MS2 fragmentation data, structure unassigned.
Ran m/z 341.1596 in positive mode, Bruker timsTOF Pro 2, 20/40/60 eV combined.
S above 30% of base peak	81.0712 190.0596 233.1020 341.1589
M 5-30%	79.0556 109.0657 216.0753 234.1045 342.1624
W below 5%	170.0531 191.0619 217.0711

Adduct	[M+H]+
Formula	C16H19F3N4O
Groups	amide; aniline nitrogen; piperazine; pyrimidine; trifluoromethyl
Name	2-[4-(cyclohex-3-ene-1-carbonyl)piperazin-1-yl]-4-(trifluoromethyl)pyrimidine
Smiles	C1(C(=O)N2CCN(c3nccc(C(F)(F)F)n3)CC2)CC=CCC1
